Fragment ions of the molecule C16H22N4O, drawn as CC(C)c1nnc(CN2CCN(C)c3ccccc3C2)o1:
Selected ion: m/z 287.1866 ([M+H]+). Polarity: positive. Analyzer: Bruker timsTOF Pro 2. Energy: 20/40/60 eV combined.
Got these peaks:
strong [>30%]: 175.1237. medium [5-30%]: 132.0813	134.0971	117.0578	287.1873	91.0546. weak [<5%]: 118.0651	144.0813.
